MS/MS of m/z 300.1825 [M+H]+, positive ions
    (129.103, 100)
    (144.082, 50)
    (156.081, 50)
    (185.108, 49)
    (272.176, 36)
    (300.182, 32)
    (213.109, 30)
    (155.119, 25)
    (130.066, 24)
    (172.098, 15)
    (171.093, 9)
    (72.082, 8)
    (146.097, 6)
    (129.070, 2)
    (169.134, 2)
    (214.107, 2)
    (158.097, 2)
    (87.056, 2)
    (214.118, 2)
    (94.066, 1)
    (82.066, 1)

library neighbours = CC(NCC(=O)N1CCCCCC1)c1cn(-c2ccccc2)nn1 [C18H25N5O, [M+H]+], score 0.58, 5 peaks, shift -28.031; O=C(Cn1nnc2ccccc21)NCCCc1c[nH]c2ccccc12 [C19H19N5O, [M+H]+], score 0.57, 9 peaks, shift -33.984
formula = C16H21N5O
precursor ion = C16H22N5O+
fragments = 171.093 C11H11N2+, 155.119 C8H15N2O+, 129.103 C6H13N2O+, 72.082 C4H10N+
smiles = c1ccc(-n2nnc3c2CCN(CC(=O)NC(C)C)C3)cc1
name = 2-{1-phenyl-1H,4H,5H,6H,7H-[1,2,3]triazolo[4,5-c]pyridin-5-yl}-N-(propan-2-yl)acetamide
instrument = Bruker timsTOF Pro 2
collision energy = 20 eV
ccs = 180.5
